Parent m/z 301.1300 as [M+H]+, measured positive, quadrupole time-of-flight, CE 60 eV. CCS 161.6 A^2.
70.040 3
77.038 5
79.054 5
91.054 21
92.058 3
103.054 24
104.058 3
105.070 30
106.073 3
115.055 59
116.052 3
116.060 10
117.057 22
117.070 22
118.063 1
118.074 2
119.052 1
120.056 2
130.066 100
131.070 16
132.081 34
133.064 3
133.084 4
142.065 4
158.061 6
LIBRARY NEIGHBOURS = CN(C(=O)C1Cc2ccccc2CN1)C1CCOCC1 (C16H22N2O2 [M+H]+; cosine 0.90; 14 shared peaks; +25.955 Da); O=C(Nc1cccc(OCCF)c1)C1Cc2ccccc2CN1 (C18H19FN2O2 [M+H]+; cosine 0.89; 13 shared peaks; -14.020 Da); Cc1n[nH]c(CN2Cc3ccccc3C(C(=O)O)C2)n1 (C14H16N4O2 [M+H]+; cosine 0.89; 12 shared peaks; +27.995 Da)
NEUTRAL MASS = 300.1222
CANDIDATE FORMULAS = C15H16N4O3 (+1.6 ppm), C9H17N8O2P (+5.0 ppm), C9H18F2N4O5 (-6.0 ppm), C8H21FN6OS2 (+8.3 ppm), C12H26ClO4P (-10.0 ppm); 37 CHNOPSFCl formulas within 10 ppm
FORMULA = C15H16N4O3
FRAGMENTS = 132.081 C9H10N+; 130.066 C9H8N+; 117.070 C9H9+; 117.057 C8H7N+; 115.055 C9H7+; 105.070 C8H9+; 103.054 C8H7+; 91.054 C7H7+
GROUPS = carboxylic acid; amide; benzene ring
SMILES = C(=O)(O)C1CN(C(=O)CCn2cncn2)Cc2ccccc21
